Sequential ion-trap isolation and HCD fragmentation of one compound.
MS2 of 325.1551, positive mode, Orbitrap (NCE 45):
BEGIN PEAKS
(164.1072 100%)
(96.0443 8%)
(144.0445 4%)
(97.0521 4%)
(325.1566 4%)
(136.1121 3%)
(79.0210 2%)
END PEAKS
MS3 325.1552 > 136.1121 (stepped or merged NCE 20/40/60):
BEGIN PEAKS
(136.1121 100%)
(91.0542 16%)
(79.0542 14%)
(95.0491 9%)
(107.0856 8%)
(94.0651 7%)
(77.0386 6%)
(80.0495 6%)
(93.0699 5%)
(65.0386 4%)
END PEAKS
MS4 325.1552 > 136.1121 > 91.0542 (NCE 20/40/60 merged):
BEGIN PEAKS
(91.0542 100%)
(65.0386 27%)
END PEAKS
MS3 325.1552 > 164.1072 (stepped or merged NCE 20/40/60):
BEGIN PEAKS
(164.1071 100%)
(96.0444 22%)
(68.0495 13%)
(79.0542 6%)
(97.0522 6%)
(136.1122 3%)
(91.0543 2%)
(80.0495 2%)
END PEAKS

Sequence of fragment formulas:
C19H21N2O3+ -(C10H7NO3)-> C9H14N+ -(C2H7N)-> C7H7+
C19H21N2O3+ -(C9H7NO2)-> C10H14NO+
So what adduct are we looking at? [M+H]+. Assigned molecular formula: C19H20N2O3. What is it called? dolasetron. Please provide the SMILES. O=C(OC1CC2CC3CC(C1)N2CC3=O)c1c[nH]c2ccccc12.
